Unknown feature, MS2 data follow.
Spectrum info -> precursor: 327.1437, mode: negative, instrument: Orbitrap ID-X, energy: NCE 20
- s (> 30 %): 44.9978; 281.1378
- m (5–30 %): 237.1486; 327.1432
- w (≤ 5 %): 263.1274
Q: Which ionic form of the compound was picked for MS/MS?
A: [M+HCOO]-
Q: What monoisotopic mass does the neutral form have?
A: 282.1467
Q: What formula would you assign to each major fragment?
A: 281.1378 C15H21O5-, 237.1486 C14H21O3-, 44.9978 CHO2-
Q: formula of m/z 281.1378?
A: C15H21O5-
Q: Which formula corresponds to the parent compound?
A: C15H22O5
Q: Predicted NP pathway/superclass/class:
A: Terpenoids / Sesquiterpenoids
Q: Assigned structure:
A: OC1C2=C(CC(C)(O)C3CC(C)(CO)CC13)C(=O)OC2
Q: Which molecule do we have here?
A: Lactarorufin B
Q: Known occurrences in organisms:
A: Lactarius rufus, Lactarius aurantiacus
